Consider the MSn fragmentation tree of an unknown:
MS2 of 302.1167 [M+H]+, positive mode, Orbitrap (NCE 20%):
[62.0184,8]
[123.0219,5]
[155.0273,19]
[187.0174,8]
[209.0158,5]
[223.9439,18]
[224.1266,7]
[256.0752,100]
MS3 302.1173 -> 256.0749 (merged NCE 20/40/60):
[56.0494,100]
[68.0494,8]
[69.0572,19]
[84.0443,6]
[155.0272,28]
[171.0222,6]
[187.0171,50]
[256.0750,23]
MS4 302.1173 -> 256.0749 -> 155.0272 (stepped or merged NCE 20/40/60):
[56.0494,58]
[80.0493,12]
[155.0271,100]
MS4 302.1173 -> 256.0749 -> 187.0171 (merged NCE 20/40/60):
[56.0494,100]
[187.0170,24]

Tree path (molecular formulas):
C12H20N3O4S+ -(C2H6O)-> C10H14N3O3S+ -(C4H7N)-> C6H7N2O3S+
FORMULA	C12H19N3O4S
SMILES	CCOC(=O)c1c(S(=O)(=O)N2CCCC2)nn(C)c1C
